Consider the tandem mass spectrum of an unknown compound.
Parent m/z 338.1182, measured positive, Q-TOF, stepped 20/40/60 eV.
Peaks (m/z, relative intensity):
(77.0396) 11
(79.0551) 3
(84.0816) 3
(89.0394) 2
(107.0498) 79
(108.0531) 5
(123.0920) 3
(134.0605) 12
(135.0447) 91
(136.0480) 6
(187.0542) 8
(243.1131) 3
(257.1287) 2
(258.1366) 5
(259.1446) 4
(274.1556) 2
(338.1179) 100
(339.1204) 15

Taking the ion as [M+H]+, the neutral mass is 338.1182 - 1.0073 = 337.1109 Da.
Candidates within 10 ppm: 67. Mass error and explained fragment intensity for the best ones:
C12H20FN3O5S +0.5 ppm, 84%
C14H17FN5O2P +1.6 ppm, 88%
C11H18F2N5O3P -1.8 ppm, 87%
C13H22ClFN3O2P -3.8 ppm, 85%
C15H19N3O4S +3.8 ppm, 86%
Candidate C15H19N3O4S preferred (+3.8 ppm, RDBE 8); candidates such as C14H17FN5O2P achieve the same coverage only with more heteroatom kinds.
The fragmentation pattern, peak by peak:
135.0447 C8H7O2+, loss of C7H13N3O2S
134.0605 C8H8NO+, loss of C7H12N2O3S
107.0498 C7H7O+, loss of C8H13N3O3S
79.0551 C6H7+, loss of C9H13N3O4S
77.0396 C6H5+, loss of C9H15N3O4S; phenyl
Putative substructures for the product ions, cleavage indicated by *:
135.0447 *Cc1ccc(C(=O)O)cc1
134.0605 *NCc1ccc(C(*)=O)cc1
107.0498 *C(=O)c1ccc(*)cc1
79.0551 *c1ccc(*)cc1
What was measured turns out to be CC(C)c1nc(S(=O)(=O)NCc2ccc(C(=O)O)cc2)cn1C, i.e. C15H19N3O4S.
